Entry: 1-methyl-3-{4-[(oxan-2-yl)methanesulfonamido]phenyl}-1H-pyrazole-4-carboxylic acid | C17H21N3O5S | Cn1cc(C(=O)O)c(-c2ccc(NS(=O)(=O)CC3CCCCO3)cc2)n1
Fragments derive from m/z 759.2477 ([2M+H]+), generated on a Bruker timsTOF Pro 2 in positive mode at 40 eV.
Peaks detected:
dominant, >30%: 217.0853
intermediate, 5-30%: 200.0826, 298.1557, 316.1666
